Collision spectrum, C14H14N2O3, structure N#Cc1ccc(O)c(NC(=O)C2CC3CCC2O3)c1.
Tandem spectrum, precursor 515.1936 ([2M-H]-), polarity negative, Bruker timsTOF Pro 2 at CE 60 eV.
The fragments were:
132.033:11[C7H4N2O-] 133.041:100[C7H5N2O-] 159.020:7[C8H3N2O2-] 159.026:3
CCS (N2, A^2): 229.7
